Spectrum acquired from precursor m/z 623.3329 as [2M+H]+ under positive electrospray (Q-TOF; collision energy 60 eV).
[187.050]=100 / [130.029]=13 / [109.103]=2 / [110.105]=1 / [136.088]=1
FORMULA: C18H21N3O2
PRECURSOR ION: C36H43N6O4+
FRAGMENTS: 187.050 C10H7N2O2+; 130.029 C8H4NO+
SMILES: Cc1noc(-c2ccccc2C(=O)NC2CC23CCCCC3)n1
